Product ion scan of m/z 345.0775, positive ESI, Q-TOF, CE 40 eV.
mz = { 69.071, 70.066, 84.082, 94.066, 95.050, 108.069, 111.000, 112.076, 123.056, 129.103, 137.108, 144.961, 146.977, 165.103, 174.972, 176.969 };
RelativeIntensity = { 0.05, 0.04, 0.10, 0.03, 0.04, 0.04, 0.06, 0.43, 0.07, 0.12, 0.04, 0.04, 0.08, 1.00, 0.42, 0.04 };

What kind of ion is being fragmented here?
[M+H]+
Neutral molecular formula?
C15H18Cl2N2O3
Q: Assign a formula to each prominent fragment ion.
174.972 C7H5Cl2O+; 165.103 C9H13N2O+; 146.977 C6H5Cl2+; 129.103 C6H13N2O+; 123.056 C6H7N2O+; 112.076 C6H10NO+; 111.000 C6H4Cl+; 84.082 C5H10N+
Anything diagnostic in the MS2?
84.082 = tetrahydropyridinium (piperidine type)
Please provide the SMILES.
O=C(CCOc1cc(Cl)ccc1Cl)NCC1CCCC(=O)N1
